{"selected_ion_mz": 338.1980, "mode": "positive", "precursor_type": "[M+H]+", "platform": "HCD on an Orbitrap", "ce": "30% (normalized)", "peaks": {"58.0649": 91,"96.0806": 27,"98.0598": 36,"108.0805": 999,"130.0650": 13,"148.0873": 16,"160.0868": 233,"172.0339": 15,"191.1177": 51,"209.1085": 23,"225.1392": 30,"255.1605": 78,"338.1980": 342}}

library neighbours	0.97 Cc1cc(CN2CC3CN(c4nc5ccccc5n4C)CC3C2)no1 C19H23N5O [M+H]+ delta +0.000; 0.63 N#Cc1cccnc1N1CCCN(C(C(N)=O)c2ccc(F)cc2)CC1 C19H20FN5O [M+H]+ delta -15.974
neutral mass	337.1903
candidate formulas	C16H32FNOS2 (-0.6 ppm), C19H23N5O (+1.4 ppm), C19H31NS2 (+2.8 ppm); 11 CHNOPSFCl formulas within 5 ppm
formula	C19H23N5O
smiles	Cc1nc(Nc2nc(=O)cc(CCC(C)C)[nH]2)nc2c(C)cccc12
